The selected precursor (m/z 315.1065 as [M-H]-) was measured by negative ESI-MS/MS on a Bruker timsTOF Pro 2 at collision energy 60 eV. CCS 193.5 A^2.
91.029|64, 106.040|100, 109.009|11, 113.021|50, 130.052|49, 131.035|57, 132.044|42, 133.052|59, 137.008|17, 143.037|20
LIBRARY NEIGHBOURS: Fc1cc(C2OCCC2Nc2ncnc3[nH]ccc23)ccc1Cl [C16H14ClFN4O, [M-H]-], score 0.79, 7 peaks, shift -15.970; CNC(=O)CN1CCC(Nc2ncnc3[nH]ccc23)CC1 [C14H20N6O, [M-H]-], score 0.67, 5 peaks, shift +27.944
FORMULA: C16H14F2N4O
FRAGMENTS: 133.052 C6H5N4-; 131.035 C6H3N4-; 113.021 C6H3F2-
RDBE: 11
SMILES: Fc1ccc(C2OCCC2Nc2ncnc3[nH]ccc23)cc1F
NAME: N-[2-(3,4-difluorophenyl)oxolan-3-yl]-7H-pyrrolo[2,3-d]pyrimidin-4-amine
